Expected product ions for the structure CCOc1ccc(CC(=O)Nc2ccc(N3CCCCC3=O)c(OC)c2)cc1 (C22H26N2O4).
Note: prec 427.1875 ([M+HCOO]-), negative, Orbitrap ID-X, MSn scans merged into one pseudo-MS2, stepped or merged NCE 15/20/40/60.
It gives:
strong (>30%): 106.0423 [C7H6O-] 381.1819 [C22H25N2O4-]
medium (5-30%): 44.9977 107.0503 [C7H7O-] 359.1390
weak (<5%): 132.0216 [C8H4O2-] 135.0816 [C9H11O-] 219.1137 [C12H15N2O2-] 231.0773 [C12H11N2O3-]
